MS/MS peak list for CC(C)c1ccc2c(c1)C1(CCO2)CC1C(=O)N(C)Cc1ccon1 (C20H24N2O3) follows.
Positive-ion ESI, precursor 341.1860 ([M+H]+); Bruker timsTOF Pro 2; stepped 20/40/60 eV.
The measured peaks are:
m/z | Height | ion
:--- | :--- | :---
91.0547 | 2 | C7H7+
113.0716 | 10 | C5H9N2O+
115.0551 | 9 | C9H7+
131.0864 | 7 | C10H11+
141.0709 | 13 | C11H9+
144.0579 | 9 | C10H8O+
159.0813 | 14 | C11H11O+
169.0659 | 10 | C12H9O+
187.0766 | 100 | C12H11O2+
201.1278 | 2 | C14H17O+
229.1234 | 9 | C15H17O2+
341.1864 | 8 | C20H25N2O3+
